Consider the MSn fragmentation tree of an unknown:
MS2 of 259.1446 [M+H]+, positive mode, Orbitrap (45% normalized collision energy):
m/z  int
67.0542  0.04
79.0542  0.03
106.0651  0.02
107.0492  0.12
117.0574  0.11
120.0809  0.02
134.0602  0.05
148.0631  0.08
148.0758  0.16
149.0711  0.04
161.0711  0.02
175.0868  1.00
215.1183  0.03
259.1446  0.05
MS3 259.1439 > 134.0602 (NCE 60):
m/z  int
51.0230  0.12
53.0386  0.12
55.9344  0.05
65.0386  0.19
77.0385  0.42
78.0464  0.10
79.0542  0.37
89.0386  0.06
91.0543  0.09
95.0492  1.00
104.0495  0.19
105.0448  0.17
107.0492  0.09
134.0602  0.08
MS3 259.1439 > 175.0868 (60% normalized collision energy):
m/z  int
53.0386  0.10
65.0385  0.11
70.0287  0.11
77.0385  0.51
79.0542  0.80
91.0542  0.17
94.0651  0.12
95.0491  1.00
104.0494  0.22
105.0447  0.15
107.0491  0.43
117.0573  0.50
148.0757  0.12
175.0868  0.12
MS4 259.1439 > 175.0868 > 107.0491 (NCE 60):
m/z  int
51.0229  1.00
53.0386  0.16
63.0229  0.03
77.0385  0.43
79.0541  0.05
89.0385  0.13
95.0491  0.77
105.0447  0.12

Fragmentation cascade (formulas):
C15H19N2O2+ -(C7H11NO)-> C8H8NO+
C15H19N2O2+ -(C5H8O)-> C10H11N2O+ -(C3H4N2)-> C7H7O+
From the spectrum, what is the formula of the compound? C15H18N2O2
Elucidated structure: Cc1cccc2nc(N3CCOCC4(CC4)C3)oc12
